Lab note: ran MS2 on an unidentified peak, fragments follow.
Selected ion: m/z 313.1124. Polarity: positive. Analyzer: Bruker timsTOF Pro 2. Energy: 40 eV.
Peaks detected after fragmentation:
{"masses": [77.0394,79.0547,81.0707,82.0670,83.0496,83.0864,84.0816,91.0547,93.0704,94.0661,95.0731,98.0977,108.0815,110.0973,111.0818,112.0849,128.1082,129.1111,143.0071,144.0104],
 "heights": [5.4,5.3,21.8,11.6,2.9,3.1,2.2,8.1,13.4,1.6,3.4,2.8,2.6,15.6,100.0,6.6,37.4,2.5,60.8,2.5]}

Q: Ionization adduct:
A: [M+H]+
Q: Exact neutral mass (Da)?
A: 312.1041
Q: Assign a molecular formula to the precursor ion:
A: C15H19ClFN2O2+
Q: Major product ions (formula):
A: 143.0071 C7H5ClF+, 128.1082 C7H14NO+, 111.0818 C7H11O+, 110.0973 C7H12N+, 81.0707 C6H9+
Q: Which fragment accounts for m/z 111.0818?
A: C7H11O+
Q: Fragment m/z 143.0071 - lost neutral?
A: C8H14N2O2
Q: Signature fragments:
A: 91.0547 = benzyl/tropylium
Q: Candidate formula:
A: C15H18ClFN2O2
Q: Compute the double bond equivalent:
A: 7
Q: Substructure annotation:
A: urea; benzene ring; aryl fluoride; aryl chloride
Q: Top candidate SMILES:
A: O=C(NCc1c(F)cccc1Cl)NC1CC12CCOCC2
